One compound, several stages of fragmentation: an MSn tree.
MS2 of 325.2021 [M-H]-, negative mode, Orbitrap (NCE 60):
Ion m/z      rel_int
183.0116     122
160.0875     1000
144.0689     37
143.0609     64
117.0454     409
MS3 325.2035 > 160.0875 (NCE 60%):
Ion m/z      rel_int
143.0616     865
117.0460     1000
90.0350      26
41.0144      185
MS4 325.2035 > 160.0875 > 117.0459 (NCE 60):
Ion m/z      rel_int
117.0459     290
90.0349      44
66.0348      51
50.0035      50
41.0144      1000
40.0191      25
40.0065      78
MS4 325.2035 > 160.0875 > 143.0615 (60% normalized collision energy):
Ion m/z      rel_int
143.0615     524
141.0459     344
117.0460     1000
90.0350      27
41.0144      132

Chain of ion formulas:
C19H25N4O- -(C10H15NO)-> C9H10N3- -(C2H5N)-> C7H5N2-
C19H25N4O- -(C10H15NO)-> C9H10N3- -(H3N)-> C9H7N2-
{"formula": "C19H26N4O", "smiles": "C1CCC2CC(NC(=O)NC(C)c3nc4ccccc4[nH]3)CCC12"}
